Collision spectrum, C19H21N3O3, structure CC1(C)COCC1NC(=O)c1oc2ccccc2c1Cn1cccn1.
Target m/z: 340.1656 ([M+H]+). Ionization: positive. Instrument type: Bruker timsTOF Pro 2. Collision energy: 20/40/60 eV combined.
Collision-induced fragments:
Dominant (30-100%): 340.1662 [C19H22N3O3+] / 272.1294 [C16H18NO3+]. Intermediate (5-30%): 225.0668 [C13H9N2O2+] / 200.0719 [C12H10NO2+] / 174.0559 [C10H8NO2+] / 172.0765 [C11H10NO+] / 159.0450 [C10H7O2+] / 146.0614 [C9H8NO+] / 133.0657 [C9H9O+] / 131.0500 [C9H7O+] / 105.0708 [C8H9+] / 103.0552 [C8H7+].
Ion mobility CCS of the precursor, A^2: 184.5
